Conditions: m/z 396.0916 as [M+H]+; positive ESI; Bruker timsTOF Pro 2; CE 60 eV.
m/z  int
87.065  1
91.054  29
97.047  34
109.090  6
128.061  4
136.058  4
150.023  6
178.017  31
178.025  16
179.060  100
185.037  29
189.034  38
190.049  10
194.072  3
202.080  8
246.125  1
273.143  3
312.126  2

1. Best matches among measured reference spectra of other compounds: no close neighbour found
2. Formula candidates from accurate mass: C18H18FNO6S (+1.1 ppm), C19H20ClFNO3P (-2.6 ppm), C12H19FN5O5PS (+3.7 ppm), C17H21Cl2F2NO3 (-5.9 ppm); 173 CHNOPSFCl formulas within 10 ppm
3. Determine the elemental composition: C18H18FNO6S
4. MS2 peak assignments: 150.023 C4H8NO3S+, 128.061 C10H8+, 91.054 C7H7+
5. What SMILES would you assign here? COc1ccc(S(=O)(=O)N2CCOCC2c2cccc(F)c2)cc1C(=O)O
